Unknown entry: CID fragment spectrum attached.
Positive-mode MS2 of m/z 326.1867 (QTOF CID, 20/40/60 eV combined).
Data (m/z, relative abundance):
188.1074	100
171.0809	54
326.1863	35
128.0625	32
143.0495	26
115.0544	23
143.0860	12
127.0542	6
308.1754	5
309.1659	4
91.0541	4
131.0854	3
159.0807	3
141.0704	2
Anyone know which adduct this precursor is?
[M+H-H2O]+
Calculate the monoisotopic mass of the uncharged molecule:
343.1896
Can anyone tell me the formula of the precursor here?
C19H24N3O2+
Label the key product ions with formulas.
308.1754 C19H22N3O+; 188.1074 C12H14NO+; 171.0809 C12H11O+; 143.0495 C10H7O+; 115.0544 C9H7+; 91.0541 C7H7+
Assignment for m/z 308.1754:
C19H22N3O+
List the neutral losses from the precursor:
H2O (water) to 308.1754
Hallmark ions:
91.0541 = benzyl/tropylium
Which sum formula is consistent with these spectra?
C19H25N3O3
Unsaturation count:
9
Q: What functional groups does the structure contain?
amide, lactam, benzene ring
Best-matching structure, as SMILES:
C=C(CC)CN(CC(=O)NC)C(=O)c1ccc2c(c1)CCC(=O)N2C
